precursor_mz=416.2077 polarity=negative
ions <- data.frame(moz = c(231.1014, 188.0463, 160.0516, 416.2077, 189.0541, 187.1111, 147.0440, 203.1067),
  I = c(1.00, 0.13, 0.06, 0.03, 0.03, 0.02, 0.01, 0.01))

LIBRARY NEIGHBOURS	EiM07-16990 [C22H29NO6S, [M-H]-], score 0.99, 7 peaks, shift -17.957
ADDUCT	[M-H]-
NEUTRAL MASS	417.2151
CANDIDATE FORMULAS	C23H31NO6 (-0.4 ppm), C19H35F4NS2 (+0.7 ppm), C16H31N7O4S (-2.0 ppm), C24H35NOS2 (-2.5 ppm), C17H36ClNO8 (+4.9 ppm); 41 CHNOPSFCl formulas within 5 ppm
FORMULA	C23H31NO6
FRAGMENTS	231.1014 C14H15O3-; 188.0463 C11H8O3-; 160.0516 C10H8O2-
NAME	EiM07-16987
SMILES	CCCCc1cc(=O)oc2c(C)c(OC(C)C(=O)NC(CC(C)C)C(=O)O)ccc12
INSTRUMENT	Orbitrap ID-X
COLLISION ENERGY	NCE 20/30/60 merged
